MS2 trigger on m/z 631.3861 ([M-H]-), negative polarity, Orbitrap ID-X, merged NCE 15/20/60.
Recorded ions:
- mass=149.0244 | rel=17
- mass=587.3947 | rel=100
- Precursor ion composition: C36H55O9-
- State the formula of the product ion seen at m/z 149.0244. C8H5O3-
- What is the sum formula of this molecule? C36H56O9
- Double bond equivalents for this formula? 9
- Biosynthetic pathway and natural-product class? Terpenoids / Triterpenoids
- Please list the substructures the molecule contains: carboxylic acid; alcohol; glycoside
- Give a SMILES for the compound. C(=O)(O)C12CCC(C)C(C)C1C1=CCC3C4(C)CCC(OC5OC(C)C(O)C(O)C5O)C(C)(C)C4CCC3(C)C1(C(=O)O)CC2
